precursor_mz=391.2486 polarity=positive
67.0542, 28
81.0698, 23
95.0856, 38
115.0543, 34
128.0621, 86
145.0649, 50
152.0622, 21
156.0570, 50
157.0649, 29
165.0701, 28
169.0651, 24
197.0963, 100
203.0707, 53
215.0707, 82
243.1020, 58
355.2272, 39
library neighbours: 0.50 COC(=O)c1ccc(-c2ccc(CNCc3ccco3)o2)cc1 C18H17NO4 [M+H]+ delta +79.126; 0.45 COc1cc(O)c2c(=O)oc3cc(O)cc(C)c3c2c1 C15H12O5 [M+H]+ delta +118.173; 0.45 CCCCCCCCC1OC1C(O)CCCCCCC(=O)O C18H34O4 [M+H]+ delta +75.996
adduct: [M+H]+
formula: C23H34O5
fragments: 243.1020 C15H15O3+; 215.0707 C13H11O3+; 203.0707 C12H11O3+; 197.0963 C14H13O+; 128.0621 C10H8+
rdbe: 7
name: Treprostinil
smiles: CCCCCC(O)CCC1C(O)CC2Cc3c(cccc3OCC(=O)O)CC21
instrument: Orbitrap ID-X, MSn scans merged into one pseudo-MS2
collision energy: merged NCE 20/30/40/60
